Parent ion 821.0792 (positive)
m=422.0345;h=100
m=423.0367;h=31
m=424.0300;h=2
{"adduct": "[2M+Na]+", "neutral_mass": "399.0444", "formula": "C19H14ClN3O3S", "instrument": "Bruker timsTOF Pro 2", "collision_energy": "60 eV", "ccs": "280.8"}
